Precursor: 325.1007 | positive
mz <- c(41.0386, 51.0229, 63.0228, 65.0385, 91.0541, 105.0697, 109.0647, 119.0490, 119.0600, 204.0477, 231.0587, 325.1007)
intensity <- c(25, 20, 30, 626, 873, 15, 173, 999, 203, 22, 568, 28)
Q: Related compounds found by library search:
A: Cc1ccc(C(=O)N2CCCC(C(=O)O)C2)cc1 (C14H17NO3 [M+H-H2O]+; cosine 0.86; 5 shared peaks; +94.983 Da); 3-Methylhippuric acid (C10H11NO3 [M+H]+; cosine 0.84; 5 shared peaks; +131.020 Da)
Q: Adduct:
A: [M+H]+
Q: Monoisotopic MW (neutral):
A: 324.0932
Q: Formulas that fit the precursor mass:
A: C18H16N2O2S (+0.5 ppm), C12H22Cl2N4S (-2.5 ppm), C16H21O3PS (-4.6 ppm); 38 CHNOPSFCl formulas within 5 ppm
Q: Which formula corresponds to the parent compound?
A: C18H16N2O2S
Q: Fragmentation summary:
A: 119.0490 C8H7O+; 91.0541 C7H7+; 65.0385 C5H5+
Q: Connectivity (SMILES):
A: Cc1ccc(C(=O)Nc2nc(COc3ccccc3)cs2)cc1
Q: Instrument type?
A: Orbitrap ID-X, MSn scans merged into one pseudo-MS2
Q: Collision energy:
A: merged NCE 15/20/30/40/60
